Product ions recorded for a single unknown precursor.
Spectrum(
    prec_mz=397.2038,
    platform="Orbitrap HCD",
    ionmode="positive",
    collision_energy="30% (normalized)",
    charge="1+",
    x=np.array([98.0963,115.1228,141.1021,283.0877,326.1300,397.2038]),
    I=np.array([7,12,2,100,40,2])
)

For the [M+H]+ case the neutral comes to 397.2038 - 1.0073 = 396.1965 Da.
Accurate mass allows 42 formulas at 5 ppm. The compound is C22H25FN4O2 (+0.9 ppm, 12 rings plus double bonds).
How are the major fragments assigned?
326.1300 C18H17FN3O2+, loss of pyrrolidine (C4H9N)
283.0877 C16H12FN2O2+, loss of C6H14N2
115.1228 C6H15N2+, loss of C16H11FN2O2
98.0963 C6H12N+, loss of C16H14FN3O2
Substructure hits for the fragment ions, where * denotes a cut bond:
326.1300 *CCNC(=O)c1c(C)[nH]c(C=C2C(=O)Nc3ccc(F)cc32)c1C
283.0877 *C(=O)c1c(C)[nH]c(C=C2C(=O)Nc3ccc(F)cc32)c1C
115.1228 *NCCN1CCCC1
98.0963 *CCN1CCCC1
Matched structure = Toceranib, C22H25FN4O2, Cc1[nH]c(C=C2C(=O)Nc3ccc(F)cc32)c(C)c1C(=O)NCCN1CCCC1
